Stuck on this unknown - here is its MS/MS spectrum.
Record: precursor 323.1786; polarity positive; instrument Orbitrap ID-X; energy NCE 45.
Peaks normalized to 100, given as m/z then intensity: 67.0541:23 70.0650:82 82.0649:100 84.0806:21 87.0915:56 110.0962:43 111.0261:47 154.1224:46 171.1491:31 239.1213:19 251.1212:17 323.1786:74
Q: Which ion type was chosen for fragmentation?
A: [M+H]+
Q: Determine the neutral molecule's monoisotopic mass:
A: 322.1715
Q: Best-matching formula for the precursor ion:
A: C17H27N2O2S+
Q: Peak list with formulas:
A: 171.1491 C9H19N2O+, 154.1224 C9H16NO+, 111.0261 C6H7S+, 110.0962 C7H12N+, 87.0915 C4H11N2+, 82.0649 C5H8N+, 70.0650 C4H8N+, 67.0541 C5H7+
Q: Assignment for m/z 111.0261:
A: C6H7S+
Q: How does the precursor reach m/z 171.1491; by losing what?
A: C8H8OS
Q: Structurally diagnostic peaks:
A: 70.0650 = pyrrolinium (proline/pyrrolidine immonium)
Q: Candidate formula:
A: C17H26N2O2S
Q: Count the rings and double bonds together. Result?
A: 6
Q: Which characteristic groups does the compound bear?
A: amide; tertiary amine; pyrrolidine; thiophene
Q: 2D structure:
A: Cc1ccsc1CCC(=O)NC1CCN(C2CCOCC2)C1
